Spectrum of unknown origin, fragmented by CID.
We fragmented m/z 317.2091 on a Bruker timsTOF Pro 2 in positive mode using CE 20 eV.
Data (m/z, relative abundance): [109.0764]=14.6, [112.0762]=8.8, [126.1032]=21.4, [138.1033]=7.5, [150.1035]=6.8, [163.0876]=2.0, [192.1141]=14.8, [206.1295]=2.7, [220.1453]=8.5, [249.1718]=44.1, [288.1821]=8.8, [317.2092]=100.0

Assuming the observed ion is [M+H]+, M is 317.2091 - 1.0073 = 316.2018 Da.
Considering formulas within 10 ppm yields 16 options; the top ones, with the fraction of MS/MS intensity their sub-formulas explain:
C13H25FN6O2 -1.5 ppm, 42%
C16H24N6O +2.1 ppm, 100%
C14H29N4O2P -3.1 ppm, 42%
C16H32N2S2 +3.6 ppm, 48%
In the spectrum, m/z 126.1032 is attributed to C6H12N3+ from C16H24N6O, which C16H32N2S2 cannot reproduce.
Most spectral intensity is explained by C16H24N6O; it sits at +2.1 ppm with RDBE 8.
Fragment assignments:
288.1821 C15H22N5O+, loss of CH3N
249.1718 C13H21N4O+, loss of C3H4N2
220.1453 C12H18N3O+, loss of C4H7N3
192.1141 C10H14N3O+, loss of C6H11N3
150.1035 C8H12N3+, loss of C8H13N3O
138.1033 C7H12N3+, loss of C9H13N3O
126.1032 C6H12N3+, loss of C10H13N3O
112.0762 C6H10NO+, loss of C10H15N5
109.0764 C6H9N2+, loss of C10H16N4O
Fragment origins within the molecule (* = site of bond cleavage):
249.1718 *CCN(C)C(=O)C1CNCC1c1cnn(C)c1C
192.1141 *C(=O)C1CNCC1c1cnn(C)c1C
138.1033 *NCC(*)c1cnn(C)c1C
126.1032 *N(C)CCn1cccn1
Verdict: n1cccn1CCN(C)C(=O)C1CNCC1c1cnn(C)c1C (formula C16H24N6O).
